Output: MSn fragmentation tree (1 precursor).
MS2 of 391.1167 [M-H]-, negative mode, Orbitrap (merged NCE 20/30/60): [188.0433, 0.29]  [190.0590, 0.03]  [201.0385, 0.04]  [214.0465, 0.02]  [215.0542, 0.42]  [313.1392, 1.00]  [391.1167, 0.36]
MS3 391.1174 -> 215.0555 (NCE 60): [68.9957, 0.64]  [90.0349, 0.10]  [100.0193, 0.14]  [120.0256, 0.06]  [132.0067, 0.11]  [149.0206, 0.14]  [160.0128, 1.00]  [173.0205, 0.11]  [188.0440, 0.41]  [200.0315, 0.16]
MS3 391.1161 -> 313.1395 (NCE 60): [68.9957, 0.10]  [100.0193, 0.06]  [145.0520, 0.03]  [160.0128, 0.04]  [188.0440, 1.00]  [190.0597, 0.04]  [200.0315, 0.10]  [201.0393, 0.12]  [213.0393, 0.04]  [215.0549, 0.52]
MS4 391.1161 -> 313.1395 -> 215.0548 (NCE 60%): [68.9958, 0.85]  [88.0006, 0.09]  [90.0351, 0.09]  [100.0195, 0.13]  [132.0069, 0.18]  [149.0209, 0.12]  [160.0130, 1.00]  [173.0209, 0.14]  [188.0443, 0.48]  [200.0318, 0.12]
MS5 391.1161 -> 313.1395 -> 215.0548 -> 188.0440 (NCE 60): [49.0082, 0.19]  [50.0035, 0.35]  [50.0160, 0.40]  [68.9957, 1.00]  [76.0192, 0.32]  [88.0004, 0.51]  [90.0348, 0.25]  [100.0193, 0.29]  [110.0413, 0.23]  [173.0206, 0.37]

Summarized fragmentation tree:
C14H18F3N6O2S- -(C6H12N2O2S)-> C8H6F3N4-
C14H18F3N6O2S- -(CH2O2S)-> C13H16F3N6- -(C5H10N2)-> C8H6F3N4- -(CHN)-> C7H5F3N3-
{"formula": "C14H19F3N6O2S", "smiles": "Cc1c(NCC2CCCN2S(C)(=O)=O)nn2c(C(F)(F)F)nnc2c1C"}
